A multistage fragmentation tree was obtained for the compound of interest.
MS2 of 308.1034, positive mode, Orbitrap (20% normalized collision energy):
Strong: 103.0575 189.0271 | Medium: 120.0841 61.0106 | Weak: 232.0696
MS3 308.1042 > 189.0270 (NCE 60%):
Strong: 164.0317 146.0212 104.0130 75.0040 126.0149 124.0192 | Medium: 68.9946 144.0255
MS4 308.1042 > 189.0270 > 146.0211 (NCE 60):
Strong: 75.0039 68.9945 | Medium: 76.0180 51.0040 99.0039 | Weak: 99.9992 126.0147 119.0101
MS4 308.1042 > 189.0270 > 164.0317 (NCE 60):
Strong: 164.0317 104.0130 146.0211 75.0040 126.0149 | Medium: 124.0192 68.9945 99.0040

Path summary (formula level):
C12H17F3N3OS+ -(C5H13NS)-> C7H4F3N2O+ -(CHNO)-> C6H3F3N+
adduct: [M+H]+
formula: C12H16F3N3OS
name: 3-[2-(propan-2-ylsulfanyl)ethyl]-1-[4-(trifluoromethyl)pyridin-2-yl]urea
smiles: CC(C)SCCNC(=O)Nc1cc(C(F)(F)F)ccn1
